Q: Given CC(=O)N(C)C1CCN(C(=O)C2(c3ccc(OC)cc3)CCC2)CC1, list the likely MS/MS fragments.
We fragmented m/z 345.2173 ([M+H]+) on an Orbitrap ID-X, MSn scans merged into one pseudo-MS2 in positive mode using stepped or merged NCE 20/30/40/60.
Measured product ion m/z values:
BEGIN PEAKS
63.0229 ... 12 <C5H3+>
77.0385 ... 13 <C6H5+>
78.0463 ... 11 <C6H6+>
79.0541 ... 13 <C6H7+>
89.0385 ... 42 <C7H5+>
90.0464 ... 35 <C7H6+>
95.0491 ... 12 <C6H7O+>
103.0541 ... 13 <C8H7+>
118.0412 ... 25 <C8H6O+>
121.0648 ... 22 <C8H9O+>
133.0647 ... 100 <C9H9O+>
161.0960 ... 21 <C11H13O+>
END PEAKS
